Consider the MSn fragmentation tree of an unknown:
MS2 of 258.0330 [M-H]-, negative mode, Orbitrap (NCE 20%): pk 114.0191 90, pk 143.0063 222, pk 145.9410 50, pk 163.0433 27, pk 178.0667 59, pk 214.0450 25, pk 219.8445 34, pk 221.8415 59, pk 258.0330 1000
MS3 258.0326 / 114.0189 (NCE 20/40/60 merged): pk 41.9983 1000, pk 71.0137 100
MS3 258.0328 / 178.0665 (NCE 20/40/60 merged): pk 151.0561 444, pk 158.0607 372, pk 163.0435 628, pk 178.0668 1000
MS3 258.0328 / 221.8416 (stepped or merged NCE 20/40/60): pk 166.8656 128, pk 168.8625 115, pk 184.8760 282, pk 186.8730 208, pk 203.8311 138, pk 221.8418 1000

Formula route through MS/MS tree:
C11H10ClFNO3-, minus C7H6ClF gives C4H4NO3-
C11H10ClFNO3-, minus CHClO2 gives C10H9FNO-
{"formula": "C11H11ClFNO3", "smiles": "Cc1cc(C(=O)NC(C)C(=O)O)c(Cl)cc1F"}
